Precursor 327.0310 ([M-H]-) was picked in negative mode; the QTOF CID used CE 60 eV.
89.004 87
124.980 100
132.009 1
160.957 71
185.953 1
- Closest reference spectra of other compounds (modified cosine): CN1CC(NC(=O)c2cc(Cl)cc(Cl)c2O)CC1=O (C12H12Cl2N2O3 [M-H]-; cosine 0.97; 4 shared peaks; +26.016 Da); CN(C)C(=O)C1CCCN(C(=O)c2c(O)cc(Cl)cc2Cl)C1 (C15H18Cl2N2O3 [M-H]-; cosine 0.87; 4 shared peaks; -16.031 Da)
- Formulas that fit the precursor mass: C10H17O8PS (+0.3 ppm), C14H14Cl2N2O3 (+0.4 ppm), C12H12F4O4S (-2.9 ppm), C11H18Cl2N2O3S (-9.9 ppm); 110 CHNOPSFCl formulas within 10 ppm
- Which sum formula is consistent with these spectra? C14H14Cl2N2O3
- Fragment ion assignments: 160.957 C6H3Cl2O-, 124.980 C6H2ClO-, 89.004 C6HO-
- What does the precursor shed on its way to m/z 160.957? C8H10N2O2
- Proposed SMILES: O=C(NC1CC(=O)N(C2CC2)C1)c1c(O)cc(Cl)cc1Cl
